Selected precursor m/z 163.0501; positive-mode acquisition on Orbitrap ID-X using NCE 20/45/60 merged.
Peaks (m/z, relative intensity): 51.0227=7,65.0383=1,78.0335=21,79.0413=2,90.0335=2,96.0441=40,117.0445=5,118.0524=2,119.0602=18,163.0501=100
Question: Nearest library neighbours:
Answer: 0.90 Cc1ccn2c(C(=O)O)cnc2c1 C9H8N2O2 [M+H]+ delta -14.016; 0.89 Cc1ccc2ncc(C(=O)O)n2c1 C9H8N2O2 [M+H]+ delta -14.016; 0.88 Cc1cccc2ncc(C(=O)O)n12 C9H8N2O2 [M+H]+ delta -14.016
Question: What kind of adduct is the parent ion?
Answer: [M+H]+
Question: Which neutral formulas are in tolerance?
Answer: C8H6N2O2 (-0.6 ppm)
Question: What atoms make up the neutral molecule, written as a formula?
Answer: C8H6N2O2
Question: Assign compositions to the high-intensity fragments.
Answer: 119.0602 C7H7N2+; 117.0445 C7H5N2+
Question: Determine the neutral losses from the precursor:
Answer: CO2 (carbon dioxide) to 119.0602; CH2O2 (formic acid (or H2O + CO)) to 117.0445
Question: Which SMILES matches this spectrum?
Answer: O=C(O)c1cccc2nccn12
